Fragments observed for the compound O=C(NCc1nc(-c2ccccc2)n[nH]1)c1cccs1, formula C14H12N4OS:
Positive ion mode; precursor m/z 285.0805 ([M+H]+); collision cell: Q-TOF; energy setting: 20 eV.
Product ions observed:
(285.0810,78) = C14H13N4OS+
(267.0703,14) = C14H11N4S+
(201.0771,4) = C10H9N4O+
(158.0717,81) = C9H8N3+
(128.0171,3) = C5H6NOS+
(110.9903,100) = C5H3OS+
Collision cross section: 165.8
